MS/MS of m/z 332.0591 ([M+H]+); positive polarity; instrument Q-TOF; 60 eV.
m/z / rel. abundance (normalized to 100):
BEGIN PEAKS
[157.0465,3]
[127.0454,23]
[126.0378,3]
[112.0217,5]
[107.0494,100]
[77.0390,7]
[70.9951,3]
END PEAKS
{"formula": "C14H15F2NO2S2", "diagnostic_ions": "107.0494 = hydroxybenzyl; 77.0390 = phenyl", "smiles": "CCc1nc(CS(=O)Cc2ccc(OC(F)F)cc2)cs1"}
